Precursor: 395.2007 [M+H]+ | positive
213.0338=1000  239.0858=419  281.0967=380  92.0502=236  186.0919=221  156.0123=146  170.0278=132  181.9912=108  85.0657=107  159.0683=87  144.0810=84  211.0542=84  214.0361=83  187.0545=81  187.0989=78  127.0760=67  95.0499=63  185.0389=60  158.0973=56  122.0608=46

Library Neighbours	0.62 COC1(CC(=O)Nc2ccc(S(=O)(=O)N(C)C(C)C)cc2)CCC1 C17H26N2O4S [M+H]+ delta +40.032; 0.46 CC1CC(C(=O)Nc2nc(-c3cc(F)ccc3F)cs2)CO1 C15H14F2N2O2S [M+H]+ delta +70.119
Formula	C20H30N2O4S
Precursor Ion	C20H31N2O4S+
Fragments	281.0967 C13H17N2O3S+, 186.0919 C12H12NO+, 170.0278 C7H8NO2S+, 156.0123 C6H6NO2S+, 92.0502 C6H6N+
Smiles	COC1(CC(=O)Nc2cccc(S(=O)(=O)N(C)C3CCCCC3)c2)CCC1
Instrument	Bruker timsTOF Pro 2
Collision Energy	40 eV
Ccs	206.0
